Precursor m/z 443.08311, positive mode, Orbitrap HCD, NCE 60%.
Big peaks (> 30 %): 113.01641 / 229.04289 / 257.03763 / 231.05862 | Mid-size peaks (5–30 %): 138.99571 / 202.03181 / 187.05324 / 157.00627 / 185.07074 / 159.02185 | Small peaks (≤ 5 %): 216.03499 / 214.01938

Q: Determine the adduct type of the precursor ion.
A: [M+H]+
Q: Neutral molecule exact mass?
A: 442.0769
Q: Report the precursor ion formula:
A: C20H19N4O4S2+
Q: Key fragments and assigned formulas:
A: 257.03763 C13H9N2O2S+, 231.05862 C12H11N2OS+, 229.04289 C12H9N2OS+, 187.05324 C7H11N2O2S+, 159.02185 C5H7N2O2S+, 157.00627 C5H5N2O2S+, 138.99571 C5H3N2OS+, 113.01641 C4H5N2S+
Q: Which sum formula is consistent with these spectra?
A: C20H18N4O4S2
Q: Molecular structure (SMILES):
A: n1c2ccc(OC)cc2cc2c(N)c(C(=O)Nc3nc(CC(=O)OCC)cs3)sc12
Q: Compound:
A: ethyl (2-{[(3-amino-6-methoxythieno[2,3-b]quinolin-2-yl)carbonyl]amino}-1,3-thiazol-4-yl)acetate
